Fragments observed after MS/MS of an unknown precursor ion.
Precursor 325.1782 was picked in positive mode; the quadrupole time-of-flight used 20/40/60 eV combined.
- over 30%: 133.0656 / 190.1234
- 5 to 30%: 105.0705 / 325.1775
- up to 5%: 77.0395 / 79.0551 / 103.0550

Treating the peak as [M+H]+ leaves a neutral of 325.1782 - 1.0073 = 324.1709 Da.
Formula: C17H20N6O, +3.3 ppm, RDBE 11 (one of 33 candidates at 10 ppm).
Major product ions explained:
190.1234 C12H16NO+, loss of C5H5N5
133.0656 C9H9O+, loss of C8H12N6
105.0705 C8H9+, loss of C9H12N6O
103.0550 C8H7+, loss of C9H14N6O
77.0395 C6H5+, loss of C11H16N6O; phenyl
Matched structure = N-[2-(6-amino-9H-purin-9-yl)ethyl]-N,3,4-trimethylbenzamide, C17H20N6O, Cc1ccc(C(=O)N(C)CCn2cnc3c(N)ncnc32)cc1C
